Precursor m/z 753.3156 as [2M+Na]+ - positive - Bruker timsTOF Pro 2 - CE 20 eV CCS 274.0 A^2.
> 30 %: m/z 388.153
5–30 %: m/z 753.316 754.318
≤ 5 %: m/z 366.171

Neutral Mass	365.1627
Formula	C22H23NO4
Fragments	388.153 C22H23NNaO4+
